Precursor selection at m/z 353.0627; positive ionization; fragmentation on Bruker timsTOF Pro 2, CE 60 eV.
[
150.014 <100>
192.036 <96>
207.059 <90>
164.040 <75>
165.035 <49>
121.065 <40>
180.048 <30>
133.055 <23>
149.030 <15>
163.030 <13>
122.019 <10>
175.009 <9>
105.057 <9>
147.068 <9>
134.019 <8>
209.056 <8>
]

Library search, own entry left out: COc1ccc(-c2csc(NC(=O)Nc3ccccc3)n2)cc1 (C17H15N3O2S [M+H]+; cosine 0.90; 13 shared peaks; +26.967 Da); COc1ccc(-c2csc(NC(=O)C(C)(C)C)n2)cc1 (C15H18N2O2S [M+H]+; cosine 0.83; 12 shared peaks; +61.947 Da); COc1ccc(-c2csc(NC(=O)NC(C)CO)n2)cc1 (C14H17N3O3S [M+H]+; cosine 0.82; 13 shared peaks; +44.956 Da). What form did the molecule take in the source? [M+H]+. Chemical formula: C15H16N2O4S2. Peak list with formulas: 207.059 C10H11N2OS+; 192.036 C9H8N2OS+; 164.040 C8H8N2S+; 149.030 C8H7NS+. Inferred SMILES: COc1ccc(-c2csc(NC(=O)C3CCS(=O)(=O)C3)n2)cc1.
